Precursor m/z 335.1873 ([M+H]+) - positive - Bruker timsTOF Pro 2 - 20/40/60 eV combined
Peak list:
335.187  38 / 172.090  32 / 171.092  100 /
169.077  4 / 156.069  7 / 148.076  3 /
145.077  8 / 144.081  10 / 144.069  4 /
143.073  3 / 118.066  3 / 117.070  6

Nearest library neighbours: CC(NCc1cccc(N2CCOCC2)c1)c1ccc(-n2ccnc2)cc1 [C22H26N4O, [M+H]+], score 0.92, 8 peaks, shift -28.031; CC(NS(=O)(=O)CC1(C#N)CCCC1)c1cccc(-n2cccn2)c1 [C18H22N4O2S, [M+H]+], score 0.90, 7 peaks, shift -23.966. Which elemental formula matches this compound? C20H22N4O. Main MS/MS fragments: 171.092 C11H11N2+, 169.077 C11H9N2+, 156.069 C10H8N2+, 148.076 C9H10NO+, 145.077 C9H9N2+, 144.069 C9H8N2+, 118.066 C8H8N+, 117.070 C9H9+. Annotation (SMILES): CC(=O)Nc1cccc(CNC(C)c2ccc(-n3ccnc3)cc2)c1.
